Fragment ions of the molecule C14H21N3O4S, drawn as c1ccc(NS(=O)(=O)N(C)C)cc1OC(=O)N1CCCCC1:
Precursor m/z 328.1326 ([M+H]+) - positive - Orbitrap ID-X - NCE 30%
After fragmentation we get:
Medium [5 to 30%]: m/z 69.0694 [C5H9+]
Strong [over 30%]: m/z 112.0751 [C6H10NO+]
